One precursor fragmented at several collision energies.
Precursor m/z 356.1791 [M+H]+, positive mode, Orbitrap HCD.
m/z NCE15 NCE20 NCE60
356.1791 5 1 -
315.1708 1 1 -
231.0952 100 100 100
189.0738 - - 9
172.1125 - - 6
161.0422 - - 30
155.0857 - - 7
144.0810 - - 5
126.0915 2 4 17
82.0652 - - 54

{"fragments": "231.0952 C13H15N2S+, 126.0915 C7H12NO+, 82.0652 C5H8N+", "formula": "C20H25N3OS", "smiles": "C1NCCC1CCC(=O)Nc1nc(-c2ccc3c(c2)CCC3)c(C)s1", "name": "N-[4-(2,3-dihydro-1H-inden-5-yl)-5-methyl-1,3-thiazol-2-yl]-3-(pyrrolidin-3-yl)propanamide"}
